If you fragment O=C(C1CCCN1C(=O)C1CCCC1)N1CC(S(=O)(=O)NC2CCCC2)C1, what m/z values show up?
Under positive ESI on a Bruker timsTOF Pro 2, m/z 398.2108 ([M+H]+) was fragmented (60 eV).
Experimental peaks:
70.066 : 1.00; 97.066 : 0.19; 69.071 : 0.16; 194.118 : 0.04
CCS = 198.8
